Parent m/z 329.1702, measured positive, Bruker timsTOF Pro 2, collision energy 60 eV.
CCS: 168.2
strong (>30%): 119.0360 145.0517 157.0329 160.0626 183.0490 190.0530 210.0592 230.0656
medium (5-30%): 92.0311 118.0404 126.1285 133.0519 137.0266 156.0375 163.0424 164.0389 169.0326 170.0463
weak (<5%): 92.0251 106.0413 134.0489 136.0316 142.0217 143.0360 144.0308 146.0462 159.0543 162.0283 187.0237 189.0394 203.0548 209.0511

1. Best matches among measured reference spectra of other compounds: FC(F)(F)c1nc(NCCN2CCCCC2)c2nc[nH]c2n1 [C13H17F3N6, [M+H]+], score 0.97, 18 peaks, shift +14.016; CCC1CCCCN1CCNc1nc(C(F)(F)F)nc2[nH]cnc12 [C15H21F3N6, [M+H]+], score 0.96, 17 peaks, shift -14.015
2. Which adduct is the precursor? [M+H]+
3. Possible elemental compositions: C24H21F (+0.6 ppm), C13H26F2N2O3S (-0.9 ppm), C10H25ClN6O4 (+1.0 ppm), C14H19F3N6 (+1.8 ppm), C13H29FN2O2S2 (-7.7 ppm); 42 CHNOPSFCl formulas within 10 ppm
4. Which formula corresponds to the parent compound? C14H19F3N6
5. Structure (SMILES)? N(CCN1CCCCCC1)c1nc(C(F)(F)F)nc2[nH]cnc12
